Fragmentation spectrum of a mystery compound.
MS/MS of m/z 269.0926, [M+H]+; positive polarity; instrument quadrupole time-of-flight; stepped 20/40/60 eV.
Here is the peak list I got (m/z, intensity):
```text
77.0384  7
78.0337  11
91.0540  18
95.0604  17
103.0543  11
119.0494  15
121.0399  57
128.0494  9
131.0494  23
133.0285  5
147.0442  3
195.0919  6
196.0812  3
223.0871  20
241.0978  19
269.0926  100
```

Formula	C15H12N2O3
Smiles	O=C1OC(C(=O)Nc2cccnc2)Cc2ccccc21
